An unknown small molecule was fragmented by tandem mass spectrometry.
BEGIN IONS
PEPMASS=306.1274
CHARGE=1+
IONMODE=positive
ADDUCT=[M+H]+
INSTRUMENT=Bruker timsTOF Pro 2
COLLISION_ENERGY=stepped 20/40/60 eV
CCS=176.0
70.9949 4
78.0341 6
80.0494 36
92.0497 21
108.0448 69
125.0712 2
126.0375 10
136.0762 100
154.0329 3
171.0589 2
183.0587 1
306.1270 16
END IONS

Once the [M+H]+ adduct is accounted for, M = 306.1274 - 1.0073 = 305.1201 Da.
Formula: C15H19N3O2S, +1.1 ppm, RDBE 8 (one of 40 candidates at 10 ppm).
Peak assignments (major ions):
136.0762 C8H10NO+, loss of C7H10N2OS
126.0375 C6H8NS+, loss of C9H12N2O2
108.0448 C6H6NO+, loss of C9H14N2OS
92.0497 C6H6N+, loss of C9H14N2O2S
80.0494 C5H6N+, loss of C10H14N2O2S
Fragmentation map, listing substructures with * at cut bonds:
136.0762 *Cc1cccnc1OCC
126.0375 *Cc1csc(CC)n1
92.0497 *Cc1cccnc1*
80.0494 *c1cccnc1*
Formula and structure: C15H19N3O2S; CCOc1ncccc1CNC(=O)Cc1csc(CC)n1
